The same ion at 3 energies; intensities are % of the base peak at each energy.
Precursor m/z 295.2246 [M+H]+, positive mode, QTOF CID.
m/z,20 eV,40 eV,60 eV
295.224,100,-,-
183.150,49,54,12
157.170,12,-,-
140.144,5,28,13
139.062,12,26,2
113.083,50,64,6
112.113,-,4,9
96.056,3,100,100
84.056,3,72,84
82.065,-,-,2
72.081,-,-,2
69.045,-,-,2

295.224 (C14H27N6O+) is most intense at low collision energy but is overtaken by 96.056 (C4H6N3+) at high collision energy.
fragments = 183.150 C10H19N2O+, 157.170 C9H21N2+, 140.144 C9H18N+, 139.062 C5H7N4O+, 113.083 C4H9N4+, 96.056 C4H6N3+, 84.056 C3H6N3+
formula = C14H26N6O
smiles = CCN1CCC(CCNC(=O)NCc2ncnn2C)CC1
